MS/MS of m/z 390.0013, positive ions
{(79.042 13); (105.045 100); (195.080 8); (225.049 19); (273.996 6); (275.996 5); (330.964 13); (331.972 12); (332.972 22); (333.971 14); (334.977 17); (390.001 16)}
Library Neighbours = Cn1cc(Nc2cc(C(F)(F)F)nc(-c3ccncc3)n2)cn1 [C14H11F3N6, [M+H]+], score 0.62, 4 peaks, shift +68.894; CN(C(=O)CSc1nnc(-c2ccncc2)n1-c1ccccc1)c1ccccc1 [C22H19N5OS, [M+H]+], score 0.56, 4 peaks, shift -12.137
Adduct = [M+H]+
Neutral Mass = 388.9946
Formula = C15H12BrN5OS
Smiles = NC(=O)CSc1nnc(-c2ccncc2)n1-c1ccc(Br)cc1
Instrument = Bruker timsTOF Pro 2
Collision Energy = 40 eV
Ccs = 186.9
